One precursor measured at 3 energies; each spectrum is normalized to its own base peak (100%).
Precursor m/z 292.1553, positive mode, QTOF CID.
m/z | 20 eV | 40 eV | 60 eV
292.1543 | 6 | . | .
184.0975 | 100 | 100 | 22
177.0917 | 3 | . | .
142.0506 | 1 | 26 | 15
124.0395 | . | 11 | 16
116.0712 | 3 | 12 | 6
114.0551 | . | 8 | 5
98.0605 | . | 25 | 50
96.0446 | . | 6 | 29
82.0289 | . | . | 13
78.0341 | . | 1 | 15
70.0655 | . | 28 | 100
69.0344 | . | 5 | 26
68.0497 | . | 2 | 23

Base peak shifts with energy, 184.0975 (C9H14NO3+) first, then 70.0655 (C4H8N+) at the top of the ramp.
So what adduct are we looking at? [M+H]+. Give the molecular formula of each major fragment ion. 184.0975 C9H14NO3+; 142.0506 C6H8NO3+; 124.0395 C6H6NO2+; 116.0712 C5H10NO2+; 98.0605 C5H8NO+; 96.0446 C5H6NO+; 82.0289 C4H4NO+; 78.0341 C5H4N+. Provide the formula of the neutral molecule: C16H21NO4. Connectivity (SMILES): c1ccc(OCCCC(=O)N2CCC(C(=O)O)C2)c(C)c1.
